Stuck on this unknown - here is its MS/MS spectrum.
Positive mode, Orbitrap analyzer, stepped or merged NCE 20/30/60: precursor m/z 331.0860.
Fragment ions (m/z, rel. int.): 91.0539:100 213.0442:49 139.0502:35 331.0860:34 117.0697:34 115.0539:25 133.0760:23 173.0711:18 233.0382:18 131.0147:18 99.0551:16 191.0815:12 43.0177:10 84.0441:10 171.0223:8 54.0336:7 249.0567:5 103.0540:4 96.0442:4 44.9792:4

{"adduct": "[M+H]+", "neutral_mass": "330.0787", "precursor_ion": "C15H15N4O3S+", "fragments": "213.0442 C7H9N4O2S+; 139.0502 C6H7N2O2+; 91.0539 C7H7+", "diagnostic_ions": "91.0539 = benzyl/tropylium", "formula": "C15H14N4O3S", "rdbe": "11", "groups": "amide; thioether; benzene ring", "smiles": "Cc1cc(NC(=O)CSc2nnc(Cc3ccccc3)o2)no1"}
